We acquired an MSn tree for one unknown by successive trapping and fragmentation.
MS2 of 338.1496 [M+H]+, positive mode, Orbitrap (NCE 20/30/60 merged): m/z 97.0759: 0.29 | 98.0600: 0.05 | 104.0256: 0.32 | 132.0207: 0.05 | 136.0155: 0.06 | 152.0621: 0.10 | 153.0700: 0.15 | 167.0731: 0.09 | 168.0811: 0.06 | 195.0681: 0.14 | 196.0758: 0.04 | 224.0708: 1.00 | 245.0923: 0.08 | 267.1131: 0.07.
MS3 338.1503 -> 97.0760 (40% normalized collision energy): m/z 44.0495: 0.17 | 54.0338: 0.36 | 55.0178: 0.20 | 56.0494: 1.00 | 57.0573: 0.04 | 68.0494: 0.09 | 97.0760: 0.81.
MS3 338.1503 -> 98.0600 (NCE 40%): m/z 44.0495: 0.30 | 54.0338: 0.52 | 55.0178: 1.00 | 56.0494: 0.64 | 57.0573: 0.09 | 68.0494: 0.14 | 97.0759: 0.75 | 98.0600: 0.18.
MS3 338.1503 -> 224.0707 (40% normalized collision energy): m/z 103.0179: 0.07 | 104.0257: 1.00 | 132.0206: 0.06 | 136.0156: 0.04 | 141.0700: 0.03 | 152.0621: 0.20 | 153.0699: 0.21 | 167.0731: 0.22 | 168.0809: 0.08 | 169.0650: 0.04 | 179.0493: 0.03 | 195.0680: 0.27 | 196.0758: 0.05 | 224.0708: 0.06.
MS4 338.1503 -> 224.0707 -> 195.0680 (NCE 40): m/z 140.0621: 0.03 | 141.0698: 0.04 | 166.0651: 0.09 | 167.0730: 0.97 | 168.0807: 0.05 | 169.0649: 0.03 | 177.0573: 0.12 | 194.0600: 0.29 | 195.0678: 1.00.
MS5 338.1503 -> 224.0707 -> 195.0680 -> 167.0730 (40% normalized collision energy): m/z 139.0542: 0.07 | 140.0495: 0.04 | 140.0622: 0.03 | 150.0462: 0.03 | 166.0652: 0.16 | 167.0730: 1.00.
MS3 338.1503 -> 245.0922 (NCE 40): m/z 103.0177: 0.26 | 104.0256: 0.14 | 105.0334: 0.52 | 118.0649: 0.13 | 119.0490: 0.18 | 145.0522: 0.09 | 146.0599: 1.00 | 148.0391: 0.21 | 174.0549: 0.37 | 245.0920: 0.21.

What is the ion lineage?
C19H20N3O3+ -(C14H11NO3)-> C5H9N2+
C19H20N3O3+ -(C14H12N2O2)-> C5H8NO+
C19H20N3O3+ -(C5H10N2O)-> C14H10NO2+ -(CHO)-> C13H9NO+ -(CO)-> C12H9N+
C19H20N3O3+ -(C6H7N)-> C13H13N2O3+
{"formula": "C19H19N3O3", "smiles": "O=C1CCN(C(=O)c2ccc(C(=O)Nc3ccccc3)cc2)CCN1"}
